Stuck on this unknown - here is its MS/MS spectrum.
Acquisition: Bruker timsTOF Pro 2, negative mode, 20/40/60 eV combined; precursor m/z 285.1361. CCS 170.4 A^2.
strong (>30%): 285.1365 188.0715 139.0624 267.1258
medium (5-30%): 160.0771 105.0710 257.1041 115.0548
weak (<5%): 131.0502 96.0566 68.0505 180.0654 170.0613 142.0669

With [M-H]- as the ion type, we get M = 285.1361 + 1.0073 = 286.1434.
Only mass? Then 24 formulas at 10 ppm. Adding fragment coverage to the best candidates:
C15H18N4O2 +1.4 ppm, 100%
C15H26OS2 +3.0 ppm, 88%
C8H15FN10O +6.8 ppm, 100%
Coverage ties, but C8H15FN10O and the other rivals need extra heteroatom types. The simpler C15H18N4O2 is right (+1.4 ppm; RDBE 9).
MS2 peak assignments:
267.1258 C15H15N4O-, loss of water (H2O)
188.0715 C11H10NO2-, loss of C4H7N3
160.0771 C10H10NO-, loss of C5H7N3O
139.0624 C5H7N4O-, loss of C10H10O
105.0710 C8H9-, loss of C7H8N4O2
Annotated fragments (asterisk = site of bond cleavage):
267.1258 *C1(CNC(=O)c2cnnn2CC)Cc2ccccc2C1
188.0715 *C(=O)NCC1(O)Cc2ccccc2C1
160.0771 *NCC1(O)Cc2ccccc2C1
139.0624 *NC(=O)c1cnnn1CC
Everything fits C1c2ccccc2CC1(O)CNC(=O)c1cnnn1CC, a C15H18N4O2 molecule.
